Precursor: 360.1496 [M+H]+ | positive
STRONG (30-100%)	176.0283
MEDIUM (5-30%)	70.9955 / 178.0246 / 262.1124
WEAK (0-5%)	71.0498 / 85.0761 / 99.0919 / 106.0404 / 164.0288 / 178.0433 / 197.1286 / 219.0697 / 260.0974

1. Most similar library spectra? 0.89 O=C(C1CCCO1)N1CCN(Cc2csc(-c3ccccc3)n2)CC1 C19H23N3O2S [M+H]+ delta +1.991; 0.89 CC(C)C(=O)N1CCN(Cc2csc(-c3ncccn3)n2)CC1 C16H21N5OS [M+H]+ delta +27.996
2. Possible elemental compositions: C12H24F3N5S2 (-0.6 ppm), C17H21N5O2S (+2.0 ppm), C14H23Cl2N7 (+8.7 ppm), C17H26FNO2S2 (+9.5 ppm); 71 CHNOPSFCl formulas within 10 ppm
3. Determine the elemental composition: C17H21N5O2S
4. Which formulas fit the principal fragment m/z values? 262.1124 C12H16N5S+; 176.0283 C8H6N3S+
5. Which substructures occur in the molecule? amide, tertiary amine, piperazine, thiazole, pyrimidine
6. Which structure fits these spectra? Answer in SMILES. O=C(C1CCCO1)N1CCN(Cc2csc(-c3ncccn3)n2)CC1
7. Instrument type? Bruker timsTOF Pro 2
8. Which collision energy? 40 eV
9. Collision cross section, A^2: 188.4
